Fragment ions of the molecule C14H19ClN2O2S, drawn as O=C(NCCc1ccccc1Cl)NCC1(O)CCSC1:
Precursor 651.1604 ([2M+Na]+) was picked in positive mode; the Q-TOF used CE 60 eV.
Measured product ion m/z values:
mz_values: [337.075,182.021,156.049]
intensity_values: [100,2,6]
ann: ["C14H19ClN2NaO2S+",null,"C7H10NOS+"]
